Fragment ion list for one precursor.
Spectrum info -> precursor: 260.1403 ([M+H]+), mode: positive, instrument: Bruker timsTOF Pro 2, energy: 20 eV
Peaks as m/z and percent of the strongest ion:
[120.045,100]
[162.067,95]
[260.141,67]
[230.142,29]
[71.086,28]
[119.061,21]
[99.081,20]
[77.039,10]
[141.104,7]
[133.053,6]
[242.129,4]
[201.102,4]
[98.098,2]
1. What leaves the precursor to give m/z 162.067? C6H10O
2. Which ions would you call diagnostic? 77.039 = phenyl
3. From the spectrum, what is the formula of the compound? C14H17N3O2
4. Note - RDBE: 8
5. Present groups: amide; benzene ring
6. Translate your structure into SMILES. CCC(CC)C(=O)Nc1nonc1-c1ccccc1
